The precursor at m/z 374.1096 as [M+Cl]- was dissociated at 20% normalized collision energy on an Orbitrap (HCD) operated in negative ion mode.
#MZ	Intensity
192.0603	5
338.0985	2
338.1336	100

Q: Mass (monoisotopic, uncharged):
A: 339.1405
Q: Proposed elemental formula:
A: C19H21N3OS
Q: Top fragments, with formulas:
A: 338.1336 C19H20N3OS-, 192.0603 C9H10N3S-
Q: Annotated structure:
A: CCC(C(=O)NCCc1ncc(-c2cccs2)[nH]1)c1ccccc1
